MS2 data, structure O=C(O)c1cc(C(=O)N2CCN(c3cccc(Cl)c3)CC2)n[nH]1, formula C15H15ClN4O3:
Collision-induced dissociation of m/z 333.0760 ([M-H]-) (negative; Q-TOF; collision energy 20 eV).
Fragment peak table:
strong (>30%): 262.076 289.087
medium (5-30%): 195.033 333.077
weak (<5%): 93.046 177.022
